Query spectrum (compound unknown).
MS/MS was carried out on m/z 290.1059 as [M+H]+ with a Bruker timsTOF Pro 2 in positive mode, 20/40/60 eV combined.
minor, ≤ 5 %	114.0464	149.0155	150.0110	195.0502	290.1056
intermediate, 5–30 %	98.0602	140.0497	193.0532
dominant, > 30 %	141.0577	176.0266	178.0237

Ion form [M+H]+; neutral M computed as 290.1059 - 1.0073 = 289.0986.
formula_candidates=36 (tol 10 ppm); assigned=C15H16ClN3O; error=+1.5 ppm; rdbe=9
Working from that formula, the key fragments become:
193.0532 C10H10ClN2+, loss of C5H7NO
176.0266 C10H7ClN+, loss of C5H10N2O
141.0577 C10H7N+, loss of C5H10ClN2O
140.0497 C10H6N+, loss of C5H11ClN2O
98.0602 C5H8NO+, loss of C10H9ClN2
Fragment-to-structure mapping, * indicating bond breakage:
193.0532 *NCc1ccc(Cl)c2cccnc12
176.0266 *Cc1ccc(Cl)c2cccnc12
141.0577 *Cc1ccc(*)c2cccnc12
140.0497 *Cc1ccc(*)c2cccnc12
The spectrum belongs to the C15H16ClN3O compound Clc1ccc(CNC2CC(=O)N(C)C2)c2ncccc12.
Configuration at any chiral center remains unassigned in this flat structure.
